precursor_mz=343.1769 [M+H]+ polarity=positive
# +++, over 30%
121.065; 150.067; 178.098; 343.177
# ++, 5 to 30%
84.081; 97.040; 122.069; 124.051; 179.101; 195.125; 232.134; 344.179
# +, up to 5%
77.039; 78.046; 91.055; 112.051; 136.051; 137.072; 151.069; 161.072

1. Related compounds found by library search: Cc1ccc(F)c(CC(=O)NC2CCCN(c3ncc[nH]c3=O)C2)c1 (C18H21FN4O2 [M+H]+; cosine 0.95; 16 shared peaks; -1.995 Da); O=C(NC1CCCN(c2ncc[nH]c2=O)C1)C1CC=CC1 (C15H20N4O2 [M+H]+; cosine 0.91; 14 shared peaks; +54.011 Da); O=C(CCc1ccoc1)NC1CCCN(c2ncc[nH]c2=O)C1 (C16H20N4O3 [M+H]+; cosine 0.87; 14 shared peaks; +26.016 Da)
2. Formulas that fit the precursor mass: C18H22N4O3 (+1.3 ppm), C18H22F4N2 (-6.7 ppm), C15H26N4O3S (-8.6 ppm), C10H23FN6O6 (+9.7 ppm); 49 CHNOPSFCl formulas within 10 ppm
3. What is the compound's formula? C18H22N4O3
4. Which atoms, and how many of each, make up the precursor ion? C18H23N4O3+
5. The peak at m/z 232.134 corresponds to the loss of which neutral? C4H5N3O
6. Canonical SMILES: COc1ccc(CC(=O)NC2CCCN(c3ncc[nH]c3=O)C2)cc1
7. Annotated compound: 2-(4-methoxyphenyl)-N-[1-(3-oxo-3,4-dihydropyrazin-2-yl)piperidin-3-yl]acetamide
8. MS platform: Bruker timsTOF Pro 2
9. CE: stepped 20/40/60 eV
10. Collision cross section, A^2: 180.5
